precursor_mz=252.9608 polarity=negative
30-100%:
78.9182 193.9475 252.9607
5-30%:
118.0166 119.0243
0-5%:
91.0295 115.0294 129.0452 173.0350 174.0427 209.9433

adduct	[M-H]-
formula	C9H7BrN2O2
fragments	193.9475 C7H3BrN2-, 173.0350 C9H5N2O2-, 115.0294 C7H3N2-, 78.9182 Br-
neutral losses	BrH (hydrogen bromide) to 173.0350
diagnostic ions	78.9182 = bromide
name	methyl 4-bromo-1H-indazole-6-carboxylate
smiles	COC(=O)c1cc(Br)c2cn[nH]c2c1
instrument	Orbitrap ID-X
collision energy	45% (normalized)
